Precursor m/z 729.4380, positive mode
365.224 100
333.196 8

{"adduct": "[2M+H]+", "neutral_mass": "364.2162", "formula": "C20H29FN2O3", "fragments": "365.224 C20H30FN2O3+", "instrument": "Bruker timsTOF Pro 2", "collision_energy": "20 eV", "ccs": "274.5"}
